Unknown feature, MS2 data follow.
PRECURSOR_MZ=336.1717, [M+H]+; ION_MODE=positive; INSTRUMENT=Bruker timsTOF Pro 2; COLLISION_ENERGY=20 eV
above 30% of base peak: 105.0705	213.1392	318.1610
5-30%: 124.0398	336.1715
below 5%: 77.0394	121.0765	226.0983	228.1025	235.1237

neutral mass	335.1634
precursor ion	C20H22N3O2+
fragments	318.1610 C20H20N3O+, 226.0983 C13H12N3O+, 213.1392 C14H17N2+, 124.0398 C6H6NO2+, 105.0705 C8H9+
neutral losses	H2O (water) to 318.1610
formula	C20H21N3O2
rdbe	12
groups	amide; aniline nitrogen; benzene ring
smiles	o1nc(CC(=O)Nc2ccccc2NCc2ccccc2C)cc1C
